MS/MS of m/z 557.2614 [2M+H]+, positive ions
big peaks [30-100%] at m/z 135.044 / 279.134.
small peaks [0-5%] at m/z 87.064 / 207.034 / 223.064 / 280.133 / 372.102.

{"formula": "C14H18N2O4", "fragments": "279.134 C14H19N2O4+; 135.044 C8H7O2+", "smiles": "CN(Cc1ccc2c(c1)OCO2)C(=O)C1CC(O)CN1", "instrument": "Bruker timsTOF Pro 2", "collision_energy": "stepped 20/40/60 eV", "ccs": "222.1"}
